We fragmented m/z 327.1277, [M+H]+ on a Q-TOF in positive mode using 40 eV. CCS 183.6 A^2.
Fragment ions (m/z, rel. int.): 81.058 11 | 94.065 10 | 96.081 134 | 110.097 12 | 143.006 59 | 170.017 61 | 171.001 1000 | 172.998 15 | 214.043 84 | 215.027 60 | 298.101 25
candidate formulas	C16H20ClFN2O2 (+2.1 ppm), C16H22O5S (+5.0 ppm), C11H20ClF5N2O (+6.1 ppm); 53 CHNOPSFCl formulas within 10 ppm
formula	C16H20ClFN2O2
fragments	215.027 C10H9ClFO2+, 214.043 C10H10ClFNO+, 171.001 C8H5ClFO+, 170.017 C8H6ClFN+, 143.006 C7H5ClF+, 96.081 C6H10N+
smiles	Cc1ccc(C(=O)N2CCOC3(CCNCC3)C2)c(F)c1Cl
